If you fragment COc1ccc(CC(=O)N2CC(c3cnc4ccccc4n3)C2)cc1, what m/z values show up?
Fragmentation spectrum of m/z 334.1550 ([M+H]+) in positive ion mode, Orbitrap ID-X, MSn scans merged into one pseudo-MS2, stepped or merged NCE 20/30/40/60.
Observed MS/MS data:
m/z	Intensity (%)
51.0229	6
75.0229	8
76.0181	3
78.0463	10
91.0541	3
95.0491	7
102.0338	7
120.0444	14
121.0647	38
129.0447	24
130.0400	18
130.0651	4
143.0603	3
147.0553	15
156.0681	3
157.0760	100
169.0761	14
186.1027	14
187.0866	12
334.1555	12
